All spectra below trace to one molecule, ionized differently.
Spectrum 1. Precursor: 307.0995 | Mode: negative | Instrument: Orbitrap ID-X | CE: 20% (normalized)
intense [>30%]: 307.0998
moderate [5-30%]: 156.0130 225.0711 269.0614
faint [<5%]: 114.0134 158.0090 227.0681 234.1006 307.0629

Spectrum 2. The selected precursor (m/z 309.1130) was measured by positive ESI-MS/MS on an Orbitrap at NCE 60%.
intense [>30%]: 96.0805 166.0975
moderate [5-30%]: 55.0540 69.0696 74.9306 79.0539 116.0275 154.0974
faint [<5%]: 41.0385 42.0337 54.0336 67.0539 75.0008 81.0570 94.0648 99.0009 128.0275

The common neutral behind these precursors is 308.1068 from 307.0995 as [M-H]-; 308.1057 from 309.1130 as [M+H]+.
Predicted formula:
C12H16N6O2S
Label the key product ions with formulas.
from the [M+H]+ precursor, 166.0975 C8H12N3O+; 154.0974 C7H12N3O+; 116.0275 C3H6N3S+; 69.0696 C5H9+; 55.0540 C4H7+
Top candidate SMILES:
n1nc(C)sc1NC(=O)Cn1nc2n(c1=O)CCCCC2
